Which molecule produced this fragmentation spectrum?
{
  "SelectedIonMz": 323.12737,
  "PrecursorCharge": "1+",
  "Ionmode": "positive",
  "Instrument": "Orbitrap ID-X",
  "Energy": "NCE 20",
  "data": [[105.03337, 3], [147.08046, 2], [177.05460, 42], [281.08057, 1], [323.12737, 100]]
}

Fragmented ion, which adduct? [M+H]+
Which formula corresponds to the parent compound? C20H18O4
Resolved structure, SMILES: O(c1ccc2c(C)cc(=O)oc2c1)C(CC)C(=O)c1ccccc1
